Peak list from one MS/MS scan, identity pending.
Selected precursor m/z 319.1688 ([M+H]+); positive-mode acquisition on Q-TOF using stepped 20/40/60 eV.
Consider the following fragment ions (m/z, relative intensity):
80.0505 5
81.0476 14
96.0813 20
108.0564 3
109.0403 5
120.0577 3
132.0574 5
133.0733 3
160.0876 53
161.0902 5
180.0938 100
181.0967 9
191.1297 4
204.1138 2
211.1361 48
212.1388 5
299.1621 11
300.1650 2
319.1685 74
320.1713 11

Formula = C15H19FN6O
Smiles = c1ccc(N2CC(F)CC2CN(C)C(=O)Cc2ccn[nH]2)nn1
